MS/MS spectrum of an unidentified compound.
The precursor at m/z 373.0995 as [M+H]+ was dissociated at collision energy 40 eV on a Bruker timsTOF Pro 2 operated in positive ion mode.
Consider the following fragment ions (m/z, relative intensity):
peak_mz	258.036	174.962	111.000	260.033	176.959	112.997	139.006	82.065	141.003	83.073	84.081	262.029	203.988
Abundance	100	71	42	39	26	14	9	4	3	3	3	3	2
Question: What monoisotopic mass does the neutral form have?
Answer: 372.0911
Question: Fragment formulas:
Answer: 258.036 C11H13ClNO2S+; 174.962 C6H4ClO2S+; 111.000 C6H4Cl+
Question: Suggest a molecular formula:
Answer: C16H21ClN2O4S
Question: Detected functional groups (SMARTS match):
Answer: amide, sulfonamide, benzene ring, piperidine, morpholine, aryl chloride
Question: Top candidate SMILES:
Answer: O=C(C1CCCCN1S(=O)(=O)c1ccccc1Cl)N1CCOCC1
Question: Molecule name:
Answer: 4-[1-(2-chlorobenzenesulfonyl)piperidine-2-carbonyl]morpholine
